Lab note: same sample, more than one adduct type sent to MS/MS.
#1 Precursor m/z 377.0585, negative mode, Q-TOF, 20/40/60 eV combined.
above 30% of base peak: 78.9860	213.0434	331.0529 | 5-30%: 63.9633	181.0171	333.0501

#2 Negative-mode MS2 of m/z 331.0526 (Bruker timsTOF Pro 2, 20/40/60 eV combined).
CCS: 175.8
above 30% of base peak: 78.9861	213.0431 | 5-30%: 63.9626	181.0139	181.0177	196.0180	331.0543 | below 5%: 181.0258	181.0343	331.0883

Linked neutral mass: 332.0603 from 377.0585 as [M+HCOO]-, 332.0599 from 331.0526 as [M-H]-
formula: C13H17ClN2O4S
fragments: from the [M-H]- precursor, 213.0431 C9H10ClN2O2-; 196.0180 C9H7ClNO2-; 181.0177 C8H6ClN2O-; 78.9861 CH3O2S-; 63.9626 O2S-
smiles: COc1ccc(Cl)cc1CNC(=O)NC1CCS(=O)(=O)C1
